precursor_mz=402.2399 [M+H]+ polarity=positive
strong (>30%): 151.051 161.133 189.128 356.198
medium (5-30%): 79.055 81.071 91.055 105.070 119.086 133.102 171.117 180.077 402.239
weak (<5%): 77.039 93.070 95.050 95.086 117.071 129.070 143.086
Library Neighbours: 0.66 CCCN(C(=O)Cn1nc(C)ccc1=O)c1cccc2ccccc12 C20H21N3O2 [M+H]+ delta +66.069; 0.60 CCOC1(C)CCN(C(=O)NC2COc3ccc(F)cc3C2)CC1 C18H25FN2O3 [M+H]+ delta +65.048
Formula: C22H31N3O4
Smiles: CCOC(=O)C(CNC(=O)c1c(C)c(C)n[nH]c1=O)C1C2CC3CC(C2)CC1C3
Instrument: Bruker timsTOF Pro 2
Collision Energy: stepped 20/40/60 eV
Ccs: 198.2
